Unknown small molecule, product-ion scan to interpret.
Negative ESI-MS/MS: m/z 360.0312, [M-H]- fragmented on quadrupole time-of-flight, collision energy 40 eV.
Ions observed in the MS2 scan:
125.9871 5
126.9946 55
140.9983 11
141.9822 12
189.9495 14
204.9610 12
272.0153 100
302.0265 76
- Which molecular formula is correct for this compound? C14H16ClNO6S
- Structural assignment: O=C(O)COc1ccc(S(=O)(=O)NCC2=CCCOC2)cc1Cl
